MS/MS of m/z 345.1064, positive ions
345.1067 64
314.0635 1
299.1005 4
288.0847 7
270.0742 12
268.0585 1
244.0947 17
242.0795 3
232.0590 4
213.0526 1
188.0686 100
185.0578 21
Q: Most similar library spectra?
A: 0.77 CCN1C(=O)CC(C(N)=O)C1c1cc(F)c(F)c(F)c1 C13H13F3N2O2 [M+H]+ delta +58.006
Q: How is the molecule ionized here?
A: [M+H]+
Q: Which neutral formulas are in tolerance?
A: C15H15F3N2O4 (+2.1 ppm), C14H20ClF3O4 (-3.2 ppm), C19H18FO3P (+4.0 ppm); 95 CHNOPSFCl formulas within 10 ppm
Q: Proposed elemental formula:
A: C15H15F3N2O4
Q: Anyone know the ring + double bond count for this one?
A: 8
Q: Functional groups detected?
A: carboxylic acid; amide; lactam; benzene ring; trifluoromethyl
Q: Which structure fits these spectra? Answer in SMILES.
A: CN1C(=O)CC(C(=O)NCC(=O)O)C1c1ccc(C(F)(F)F)cc1
Q: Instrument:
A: Bruker timsTOF Pro 2
Q: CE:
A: 20 eV
Q: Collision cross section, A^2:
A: 179.0
